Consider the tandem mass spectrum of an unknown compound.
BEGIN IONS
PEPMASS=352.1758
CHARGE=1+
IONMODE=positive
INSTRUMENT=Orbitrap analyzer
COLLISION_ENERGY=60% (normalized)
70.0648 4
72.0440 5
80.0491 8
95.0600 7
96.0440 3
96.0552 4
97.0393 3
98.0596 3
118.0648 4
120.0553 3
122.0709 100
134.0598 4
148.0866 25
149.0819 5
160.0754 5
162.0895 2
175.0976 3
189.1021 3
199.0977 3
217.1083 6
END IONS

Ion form [M+H]+; neutral M computed as 352.1758 - 1.0073 = 351.1685.
The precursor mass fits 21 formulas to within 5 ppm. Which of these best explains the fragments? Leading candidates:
C14H22ClN9 -0.4 ppm, 93%
C14H21F4N5O +0.9 ppm, 90%
C19H21N5O2 -2.9 ppm, 100%
C10H23FN9O2P -3.2 ppm, 100%
C17H20F3N5 +4.1 ppm, 84%
Rather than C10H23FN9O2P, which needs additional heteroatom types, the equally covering C19H21N5O2 is selected (-2.9 ppm, RDBE 12).
Fragments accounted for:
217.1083 C11H13N4O+, loss of C8H9NO
148.0866 C8H10N3+, loss of C11H12N2O2
122.0709 C6H8N3+, loss of C13H14N2O2
95.0600 C5H7N2+, loss of C14H15N3O2
80.0491 C5H6N+, loss of C14H16N4O2
The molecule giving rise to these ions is Cc1cccc(N2C(=O)CC(N3CCN(c4ncccn4)CC3)C2=O)c1 (C19H21N5O2).
